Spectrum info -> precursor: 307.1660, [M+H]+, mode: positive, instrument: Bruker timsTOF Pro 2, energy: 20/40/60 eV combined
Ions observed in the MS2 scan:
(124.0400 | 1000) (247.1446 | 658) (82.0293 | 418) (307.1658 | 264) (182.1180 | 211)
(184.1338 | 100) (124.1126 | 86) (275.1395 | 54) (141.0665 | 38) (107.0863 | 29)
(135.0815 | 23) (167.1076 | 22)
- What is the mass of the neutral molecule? 306.1580
- Report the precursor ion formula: C16H23N2O4+
- Key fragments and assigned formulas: 247.1446 C14H19N2O2+; 124.0400 C6H6NO2+; 82.0293 C4H4NO+
- Annotate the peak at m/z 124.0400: C6H6NO2+
- Neutral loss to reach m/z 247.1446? C2H4O2
- What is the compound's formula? C16H22N2O4
- Determine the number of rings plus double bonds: 7
- Notes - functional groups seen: ester, amide, methoxy, pyrrolidine
- 2D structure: Cc1onc(C)c1C(=O)N1C(C(=O)OC)CC2CCCCC21
- What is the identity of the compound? methyl 1-(3,5-dimethyl-1,2-oxazole-4-carbonyl)-octahydro-1H-indole-2-carboxylate
